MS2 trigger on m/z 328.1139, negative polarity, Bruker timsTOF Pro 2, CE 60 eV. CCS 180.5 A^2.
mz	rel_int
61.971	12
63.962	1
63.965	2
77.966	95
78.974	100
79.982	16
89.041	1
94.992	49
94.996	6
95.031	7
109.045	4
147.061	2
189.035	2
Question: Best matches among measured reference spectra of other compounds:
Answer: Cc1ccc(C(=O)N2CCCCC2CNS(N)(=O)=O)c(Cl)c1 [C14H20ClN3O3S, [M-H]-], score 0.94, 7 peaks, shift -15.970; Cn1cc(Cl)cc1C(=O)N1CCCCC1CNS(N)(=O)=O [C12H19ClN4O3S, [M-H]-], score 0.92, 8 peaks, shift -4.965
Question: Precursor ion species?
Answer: [M-H]-
Question: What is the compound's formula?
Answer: C14H20FN3O3S
Question: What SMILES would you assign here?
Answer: CN(Cc1cccc(F)c1)C(=O)C1CCN(S(N)(=O)=O)CC1
Question: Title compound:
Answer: N-[(3-fluorophenyl)methyl]-N-methyl-1-sulfamoylpiperidine-4-carboxamide
